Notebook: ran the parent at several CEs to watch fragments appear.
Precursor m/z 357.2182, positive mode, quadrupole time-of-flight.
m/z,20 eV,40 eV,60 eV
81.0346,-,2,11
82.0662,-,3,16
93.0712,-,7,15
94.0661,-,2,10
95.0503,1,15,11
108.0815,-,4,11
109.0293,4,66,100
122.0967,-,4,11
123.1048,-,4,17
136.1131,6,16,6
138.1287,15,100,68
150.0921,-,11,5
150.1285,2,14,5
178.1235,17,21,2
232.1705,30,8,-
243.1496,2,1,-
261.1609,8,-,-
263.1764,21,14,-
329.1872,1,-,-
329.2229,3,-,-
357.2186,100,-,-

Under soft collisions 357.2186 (C21H29N2O3+) leads; under hard collisions 109.0293 (C6H5O2+) leads.
Adduct: [M+H]+
Fragments: 263.1764 C15H23N2O2+; 232.1705 C15H22NO+; 178.1235 C11H16NO+; 150.1285 C10H16N+; 150.0921 C9H12NO+; 138.1287 C9H16N+; 136.1131 C9H14N+; 123.1048 C8H13N+
Formula: C21H28N2O3
Smiles: CC1(C)C(NC(=O)c2coc(C)c2)C2CCCN(C(=O)C3CC34CC4)C21
